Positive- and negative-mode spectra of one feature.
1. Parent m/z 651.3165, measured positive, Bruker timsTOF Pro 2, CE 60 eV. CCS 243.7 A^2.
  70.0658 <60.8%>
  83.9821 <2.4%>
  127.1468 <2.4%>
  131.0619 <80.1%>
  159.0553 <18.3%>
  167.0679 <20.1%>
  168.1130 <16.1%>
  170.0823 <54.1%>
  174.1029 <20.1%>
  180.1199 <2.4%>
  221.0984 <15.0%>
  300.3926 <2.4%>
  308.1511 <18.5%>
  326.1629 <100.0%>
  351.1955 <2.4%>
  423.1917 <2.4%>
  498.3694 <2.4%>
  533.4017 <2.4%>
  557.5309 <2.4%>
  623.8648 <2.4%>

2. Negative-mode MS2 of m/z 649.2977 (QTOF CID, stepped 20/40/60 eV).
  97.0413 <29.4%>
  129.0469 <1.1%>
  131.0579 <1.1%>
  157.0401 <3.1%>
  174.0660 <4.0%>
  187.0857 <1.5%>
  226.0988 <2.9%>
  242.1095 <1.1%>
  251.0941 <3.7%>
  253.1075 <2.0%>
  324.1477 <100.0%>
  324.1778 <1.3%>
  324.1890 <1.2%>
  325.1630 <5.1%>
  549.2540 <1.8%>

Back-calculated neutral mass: 325.1546 from 651.3165 as [2M+H]+, 325.1525 from 649.2977 as [2M-H]-.
{"formula": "C17H19N5O2", "fragments": "from the [2M+H]+ precursor, 326.1629 C17H20N5O2+, 308.1511 C17H18N5O+, 174.1029 C10H12N3+, 131.0619 C8H7N2+, 70.0658 C4H8N+", "smiles": "CCc1nc(C2CCCN2C(=O)Cc2n[nH]c3ccccc23)no1"}
